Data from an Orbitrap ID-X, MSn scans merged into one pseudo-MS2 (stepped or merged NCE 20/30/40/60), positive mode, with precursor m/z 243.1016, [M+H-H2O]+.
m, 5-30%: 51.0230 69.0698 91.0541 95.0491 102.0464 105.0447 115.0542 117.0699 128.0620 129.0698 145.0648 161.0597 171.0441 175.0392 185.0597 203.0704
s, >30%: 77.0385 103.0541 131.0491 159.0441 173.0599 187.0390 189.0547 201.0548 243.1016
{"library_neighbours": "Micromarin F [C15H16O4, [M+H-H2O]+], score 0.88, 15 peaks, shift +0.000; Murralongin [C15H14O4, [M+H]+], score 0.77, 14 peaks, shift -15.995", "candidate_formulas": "C15H16O4 (+0.1 ppm), C8H16N6O2S (-2.5 ppm), C10H17ClN4O2 (+3.4 ppm), C12H17FO5 (-4.3 ppm); 10 CHNOPSFCl formulas within 5 ppm", "formula": "C15H16O4", "diagnostic_ions": "91.0541 = benzyl/tropylium; 77.0385 = phenyl", "class": "Phenylpropanoids and polyketides > Coumarins and derivatives", "np_class": "Shikimates and Phenylpropanoids; Coumarins; Simple coumarins", "name": "Auraptenol", "smiles": "C=C(C)C(O)Cc1c(OC)ccc2ccc(=O)oc12", "main_family": "Rutaceae"}
